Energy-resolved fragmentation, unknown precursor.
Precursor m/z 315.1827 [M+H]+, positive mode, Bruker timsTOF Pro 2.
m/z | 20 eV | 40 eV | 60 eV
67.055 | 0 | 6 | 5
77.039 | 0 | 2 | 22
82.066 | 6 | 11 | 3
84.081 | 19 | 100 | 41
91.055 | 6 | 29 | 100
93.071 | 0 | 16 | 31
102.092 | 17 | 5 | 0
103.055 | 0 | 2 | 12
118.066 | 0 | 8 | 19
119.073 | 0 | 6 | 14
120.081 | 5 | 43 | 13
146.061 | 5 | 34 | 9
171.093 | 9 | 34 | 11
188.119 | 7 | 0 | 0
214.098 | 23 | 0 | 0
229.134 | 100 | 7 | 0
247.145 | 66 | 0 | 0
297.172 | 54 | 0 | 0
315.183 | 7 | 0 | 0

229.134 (C14H17N2O+) is most intense at low collision energy but is overtaken by 91.055 (C7H7+) at high collision energy.
Formula	C17H22N4O2
Smiles	O=C(NCc1ccc(Cn2cccn2)cc1)NCC1(O)CCC1
Name	3-[(1-hydroxycyclobutyl)methyl]-1-({4-[(1H-pyrazol-1-yl)methyl]phenyl}methyl)urea
